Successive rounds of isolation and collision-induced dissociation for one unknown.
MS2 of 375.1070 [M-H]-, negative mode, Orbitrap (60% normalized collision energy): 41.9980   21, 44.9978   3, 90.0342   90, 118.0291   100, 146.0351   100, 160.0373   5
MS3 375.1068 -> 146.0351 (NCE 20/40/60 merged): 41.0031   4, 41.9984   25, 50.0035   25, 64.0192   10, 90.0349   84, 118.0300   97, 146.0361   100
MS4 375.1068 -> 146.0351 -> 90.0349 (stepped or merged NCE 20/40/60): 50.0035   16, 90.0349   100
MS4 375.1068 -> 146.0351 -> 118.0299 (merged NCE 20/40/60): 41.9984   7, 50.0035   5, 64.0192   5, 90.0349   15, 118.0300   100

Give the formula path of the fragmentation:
C18H14F3N4O2- -(C11H9N4O2)-> C7H5F3-
Q: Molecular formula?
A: C18H15F3N4O2
Q: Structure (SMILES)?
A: O=C(CCCn1nnc2ccccc2c1=O)Nc1ccc(C(F)(F)F)cc1
